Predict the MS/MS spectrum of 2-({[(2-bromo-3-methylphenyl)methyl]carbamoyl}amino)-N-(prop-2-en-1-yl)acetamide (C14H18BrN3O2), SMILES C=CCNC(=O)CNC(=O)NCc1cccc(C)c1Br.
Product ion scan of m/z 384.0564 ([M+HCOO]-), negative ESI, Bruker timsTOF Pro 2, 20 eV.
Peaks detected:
[78.918,15]
[113.071,91]
[280.985,5]
[280.993,22]
[338.051,100]
CCS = 193.6
